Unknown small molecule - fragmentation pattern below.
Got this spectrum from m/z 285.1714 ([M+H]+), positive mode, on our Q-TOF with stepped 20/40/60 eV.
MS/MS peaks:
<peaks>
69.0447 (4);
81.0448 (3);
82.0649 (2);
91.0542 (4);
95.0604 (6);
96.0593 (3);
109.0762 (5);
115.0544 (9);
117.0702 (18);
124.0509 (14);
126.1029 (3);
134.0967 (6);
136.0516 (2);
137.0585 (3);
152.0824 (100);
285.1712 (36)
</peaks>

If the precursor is [M+H]+, then M = 285.1714 - 1.0073 = 284.1641 Da.
Mass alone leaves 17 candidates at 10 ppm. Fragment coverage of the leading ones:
C8H22ClFN8 +0.4 ppm, 77%
C16H20N4O +1.5 ppm, 97%
C13H21FN4O2 -2.6 ppm, 93%
Preferred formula C16H20N4O -- +1.5 ppm, RDBE 9, strongest fragment support.
Product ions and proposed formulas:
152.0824 C7H10N3O+, loss of C9H11N
124.0509 C5H6N3O+, loss of C11H15N
117.0702 C9H9+, loss of C7H12N4O
115.0544 C9H7+, loss of C7H14N4O
95.0604 C5H7N2+, loss of C11H14N2O
Matched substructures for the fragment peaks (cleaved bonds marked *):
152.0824 *C(=O)Nc1cn(C)nc1CC
124.0509 *C(=O)Nc1cn(C)nc1*
117.0702 *C1Cc2ccccc2C1
115.0544 *C1Cc2ccccc2C1
Our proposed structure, CCc1nn(C)cc1NC(=O)NC1Cc2ccccc2C1, matches the formula C16H20N4O.
